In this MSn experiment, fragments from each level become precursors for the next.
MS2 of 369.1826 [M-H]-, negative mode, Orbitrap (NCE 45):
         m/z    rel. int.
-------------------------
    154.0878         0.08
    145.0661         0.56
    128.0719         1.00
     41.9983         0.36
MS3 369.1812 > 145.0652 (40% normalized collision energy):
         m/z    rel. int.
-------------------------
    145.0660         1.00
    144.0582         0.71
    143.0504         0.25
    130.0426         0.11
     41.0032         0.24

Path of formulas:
C21H25N2O4- -(C11H16N2O3)-> C10H9O-
Which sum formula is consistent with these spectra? C21H26N2O4
What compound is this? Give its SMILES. Cc1cc2occ(C(=O)NC3CC(N(CC(=O)O)CC4CC4)C3)c2cc1C
